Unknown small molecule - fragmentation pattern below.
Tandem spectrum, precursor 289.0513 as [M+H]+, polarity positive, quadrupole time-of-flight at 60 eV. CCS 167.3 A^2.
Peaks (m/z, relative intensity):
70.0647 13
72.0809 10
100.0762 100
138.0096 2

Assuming [M+H]+, what neutral mass results? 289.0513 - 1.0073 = 288.0440 Da.
formula_candidates=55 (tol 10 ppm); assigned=C12H14Cl2N2O2; error=+2.7 ppm; rdbe=6
Major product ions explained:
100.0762 C5H10NO+, loss of C7H5Cl2NO; methylene-morpholinium
72.0809 C4H10N+, loss of C8H5Cl2NO2
70.0647 C4H8N+, loss of C8H7Cl2NO2
Substructure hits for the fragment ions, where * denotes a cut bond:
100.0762 *CN1CCOCC1
Compound: O=C(CN1CCOCC1)Nc1cc(Cl)ccc1Cl; Formula: C12H14Cl2N2O2
